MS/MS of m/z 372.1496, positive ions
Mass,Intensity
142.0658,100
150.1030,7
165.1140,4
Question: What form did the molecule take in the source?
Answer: [M+H]+
Question: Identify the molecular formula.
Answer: C18H21N5O2S
Question: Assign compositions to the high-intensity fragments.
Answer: 165.1140 C8H13N4+; 150.1030 C8H12N3+; 142.0658 C10H8N+
Question: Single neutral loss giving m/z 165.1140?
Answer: C10H9NO2S
Question: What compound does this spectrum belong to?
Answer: N-{2-ethyl-5H,6H,7H,8H-[1,2,4]triazolo[1,5-a]pyridin-8-yl}-1-(quinolin-8-yl)methanesulfonamide
Question: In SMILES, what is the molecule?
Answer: c1ccc2cccnc2c1CS(=O)(=O)NC1CCCn2nc(CC)nc21
Question: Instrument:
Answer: Bruker timsTOF Pro 2
Question: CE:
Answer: 40 eV
Question: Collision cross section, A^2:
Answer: 181.4
